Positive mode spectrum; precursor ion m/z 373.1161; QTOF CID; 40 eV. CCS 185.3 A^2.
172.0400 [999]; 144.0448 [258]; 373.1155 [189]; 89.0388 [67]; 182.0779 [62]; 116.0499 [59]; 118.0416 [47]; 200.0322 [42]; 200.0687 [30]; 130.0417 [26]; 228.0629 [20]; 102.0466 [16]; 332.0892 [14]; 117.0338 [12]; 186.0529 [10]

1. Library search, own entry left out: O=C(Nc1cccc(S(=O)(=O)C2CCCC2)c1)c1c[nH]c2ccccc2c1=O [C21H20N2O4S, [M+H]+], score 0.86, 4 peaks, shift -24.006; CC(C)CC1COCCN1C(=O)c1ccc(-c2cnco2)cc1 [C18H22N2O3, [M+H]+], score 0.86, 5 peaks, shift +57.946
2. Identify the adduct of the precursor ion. [M+H]+
3. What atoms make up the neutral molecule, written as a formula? C20H15F3N2O2
4. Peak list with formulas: 200.0687 C10H9F3N+; 200.0322 C9H5F3NO+; 182.0779 C10H10F2N+; 172.0400 C10H6NO2+; 144.0448 C9H6NO+; 118.0416 C8H6O+; 116.0499 C8H6N+; 89.0388 C7H5+
5. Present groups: amide; benzene ring; trifluoromethyl
6. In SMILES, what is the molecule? O=C(c1ccc(-c2cnco2)cc1)N1CCCc2cc(C(F)(F)F)ccc21
